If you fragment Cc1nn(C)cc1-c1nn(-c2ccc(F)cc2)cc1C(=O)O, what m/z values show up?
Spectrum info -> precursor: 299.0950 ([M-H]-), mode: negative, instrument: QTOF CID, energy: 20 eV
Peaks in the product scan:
214.0789|1000
255.1049|452
199.0550|85
Ion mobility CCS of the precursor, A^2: 191.9
